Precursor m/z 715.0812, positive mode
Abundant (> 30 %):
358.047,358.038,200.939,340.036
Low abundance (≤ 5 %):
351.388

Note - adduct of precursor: [2M+H]+
What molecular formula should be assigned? C15H17BrFNO3
Instrument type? Bruker timsTOF Pro 2
Which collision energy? 40 eV
Collision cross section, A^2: 228.2
